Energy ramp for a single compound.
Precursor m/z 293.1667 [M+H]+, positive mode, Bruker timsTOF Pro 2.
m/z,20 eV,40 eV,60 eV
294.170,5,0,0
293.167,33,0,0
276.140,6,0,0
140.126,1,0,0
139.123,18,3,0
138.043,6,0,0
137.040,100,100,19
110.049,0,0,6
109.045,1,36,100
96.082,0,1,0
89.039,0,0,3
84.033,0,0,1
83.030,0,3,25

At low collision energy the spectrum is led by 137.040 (C8H6FO+); at high energy, 109.045 (C7H6F+) takes over.
{"fragments": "139.123 C8H15N2+; 137.040 C8H6FO+; 109.045 C7H6F+", "formula": "C16H21FN2O2", "smiles": "Cc1ccc(C(=O)N2CCCC(CC(N)=O)CC2)cc1F"}
